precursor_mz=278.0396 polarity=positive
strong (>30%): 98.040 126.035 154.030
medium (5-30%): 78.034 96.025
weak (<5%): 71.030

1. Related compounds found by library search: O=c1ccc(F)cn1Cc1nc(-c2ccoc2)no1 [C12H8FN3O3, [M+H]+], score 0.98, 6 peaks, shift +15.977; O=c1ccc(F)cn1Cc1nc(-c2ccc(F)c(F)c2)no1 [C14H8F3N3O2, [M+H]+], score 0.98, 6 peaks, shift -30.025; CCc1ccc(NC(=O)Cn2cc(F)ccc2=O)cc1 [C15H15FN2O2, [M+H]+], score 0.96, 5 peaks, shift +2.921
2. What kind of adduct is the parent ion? [M+H]+
3. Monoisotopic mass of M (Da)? 277.0321
4. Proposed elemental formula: C12H8FN3O2S
5. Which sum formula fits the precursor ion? C12H9FN3O2S+
6. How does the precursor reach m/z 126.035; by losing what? C6H4N2OS
7. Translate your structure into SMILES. O=c1ccc(F)cn1Cc1nc(-c2ccsc2)no1
8. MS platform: Bruker timsTOF Pro 2
9. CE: stepped 20/40/60 eV
10. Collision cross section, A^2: 158.3
